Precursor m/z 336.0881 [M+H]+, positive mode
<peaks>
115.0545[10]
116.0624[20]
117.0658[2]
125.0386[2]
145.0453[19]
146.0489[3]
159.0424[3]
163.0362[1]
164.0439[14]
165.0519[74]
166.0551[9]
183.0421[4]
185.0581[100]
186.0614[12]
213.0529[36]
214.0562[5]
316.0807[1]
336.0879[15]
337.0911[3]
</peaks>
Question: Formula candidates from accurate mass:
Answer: C9H22NO8PS (+1.3 ppm), C14H16F3NO3S (+1.6 ppm), C8H17F3N5O2PS (+4.6 ppm), C16H15ClFN3O2 (-8.5 ppm); 84 CHNOPSFCl formulas within 10 ppm
Question: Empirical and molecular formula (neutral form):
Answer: C14H16F3NO3S
Question: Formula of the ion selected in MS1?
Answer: C14H17F3NO3S+
Question: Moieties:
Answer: amide; sulfone; benzene ring; trifluoromethyl
Question: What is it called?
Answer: N-(2-methanesulfonylethyl)-1-[3-(trifluoromethyl)phenyl]cyclopropane-1-carboxamide
Question: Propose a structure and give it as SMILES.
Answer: C(=O)(NCCS(C)(=O)=O)C1(c2cccc(C(F)(F)F)c2)CC1
Question: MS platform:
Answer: Bruker timsTOF Pro 2
Question: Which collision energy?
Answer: stepped 20/40/60 eV
Question: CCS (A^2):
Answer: 170.6
